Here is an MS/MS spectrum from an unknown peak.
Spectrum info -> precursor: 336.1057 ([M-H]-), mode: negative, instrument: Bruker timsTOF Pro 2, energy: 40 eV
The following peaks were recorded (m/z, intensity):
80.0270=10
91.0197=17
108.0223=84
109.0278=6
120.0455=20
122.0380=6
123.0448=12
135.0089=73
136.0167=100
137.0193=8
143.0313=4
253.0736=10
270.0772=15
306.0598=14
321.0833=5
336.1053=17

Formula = C17H17F2NO4
Name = N-{1-[4-(difluoromethoxy)phenyl]ethyl}-2-hydroxy-4-methoxybenzamide
Smiles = COc1ccc(C(=O)NC(C)c2ccc(OC(F)F)cc2)c(O)c1
